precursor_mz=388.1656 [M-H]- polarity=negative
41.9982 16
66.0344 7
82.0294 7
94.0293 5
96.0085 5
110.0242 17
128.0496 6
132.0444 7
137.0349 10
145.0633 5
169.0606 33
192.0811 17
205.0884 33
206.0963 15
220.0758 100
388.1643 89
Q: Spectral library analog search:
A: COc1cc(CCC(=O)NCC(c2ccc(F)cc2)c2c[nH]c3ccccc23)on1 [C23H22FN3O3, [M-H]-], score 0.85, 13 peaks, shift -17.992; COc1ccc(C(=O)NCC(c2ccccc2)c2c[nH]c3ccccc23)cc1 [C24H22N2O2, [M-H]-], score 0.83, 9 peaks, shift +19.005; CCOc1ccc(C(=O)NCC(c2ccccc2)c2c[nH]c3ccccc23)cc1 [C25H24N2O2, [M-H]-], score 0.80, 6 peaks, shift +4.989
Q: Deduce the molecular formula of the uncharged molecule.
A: C23H23N3O3
Q: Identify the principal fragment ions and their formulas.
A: 206.0963 C15H12N-, 169.0606 C7H9N2O3-, 137.0349 C6H5N2O2-, 110.0242 C5H4NO2-, 41.9982 CNO-
Q: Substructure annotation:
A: amide; methoxy; benzene ring; indole
Q: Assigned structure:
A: COc1cc(CCC(=O)NCC(c2ccccc2)c2c[nH]c3ccccc23)on1
Q: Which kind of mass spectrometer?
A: Orbitrap ID-X, MSn scans merged into one pseudo-MS2
Q: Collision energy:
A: stepped or merged NCE 20/30/40/60
